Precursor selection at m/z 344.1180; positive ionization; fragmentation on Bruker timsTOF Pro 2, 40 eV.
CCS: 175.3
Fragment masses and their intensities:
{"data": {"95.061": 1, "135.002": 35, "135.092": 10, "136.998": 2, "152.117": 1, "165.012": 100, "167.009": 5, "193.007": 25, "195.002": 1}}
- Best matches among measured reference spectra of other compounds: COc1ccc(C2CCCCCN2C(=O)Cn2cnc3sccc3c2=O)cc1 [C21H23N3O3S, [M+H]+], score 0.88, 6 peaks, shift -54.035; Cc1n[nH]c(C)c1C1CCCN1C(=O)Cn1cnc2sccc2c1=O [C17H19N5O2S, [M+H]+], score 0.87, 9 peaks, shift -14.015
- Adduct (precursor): [M+H]+
- From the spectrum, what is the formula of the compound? C16H17N5O2S
- What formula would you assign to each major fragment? 193.007 C8H5N2O2S+; 165.012 C7H5N2OS+; 135.092 C8H11N2+; 135.002 C6H3N2S+
- Report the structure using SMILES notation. Cn1cc(C2CCCN2C(=O)Cn2cnc3sccc3c2=O)cn1
